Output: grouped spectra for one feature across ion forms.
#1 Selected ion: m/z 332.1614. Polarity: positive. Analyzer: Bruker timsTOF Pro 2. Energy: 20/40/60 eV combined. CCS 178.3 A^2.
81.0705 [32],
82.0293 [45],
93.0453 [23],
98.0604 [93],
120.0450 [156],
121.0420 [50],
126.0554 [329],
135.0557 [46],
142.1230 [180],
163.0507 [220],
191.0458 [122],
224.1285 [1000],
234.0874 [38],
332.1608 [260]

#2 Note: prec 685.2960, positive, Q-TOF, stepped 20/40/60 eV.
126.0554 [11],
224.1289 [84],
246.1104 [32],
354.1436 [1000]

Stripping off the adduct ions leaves 331.1541 from 332.1614 as [M+H]+, 331.1534 from 685.2960 as [2M+Na]+.
Formula	C17H21N3O4
Fragments	from the [2M+Na]+ precursor, 354.1436 C17H21N3NaO4+
Smiles	n1c(-c2ccco2)noc1CCC(=O)N1CCOC2CCCCC21
